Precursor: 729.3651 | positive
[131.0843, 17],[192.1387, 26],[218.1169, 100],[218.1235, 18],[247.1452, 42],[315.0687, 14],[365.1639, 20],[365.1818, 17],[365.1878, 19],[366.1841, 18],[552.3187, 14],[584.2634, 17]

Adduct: [2M+H]+
Formula: C22H24N2O3
Smiles: O=C(NCc1coc2ccccc12)N1CCOC(CCc2ccccc2)C1
Instrument: Bruker timsTOF Pro 2
Collision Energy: 40 eV
Ccs: 251.4
